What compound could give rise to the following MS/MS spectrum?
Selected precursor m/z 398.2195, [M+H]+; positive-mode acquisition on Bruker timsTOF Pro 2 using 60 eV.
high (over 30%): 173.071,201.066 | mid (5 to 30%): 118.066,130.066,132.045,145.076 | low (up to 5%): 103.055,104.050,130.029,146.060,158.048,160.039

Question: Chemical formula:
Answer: C21H27N5O3
Question: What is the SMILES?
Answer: Cc1c[nH]c(=O)n1-c1ccc(C(=O)N2CCN(CC(=O)N3CCCC3)CC2)cc1
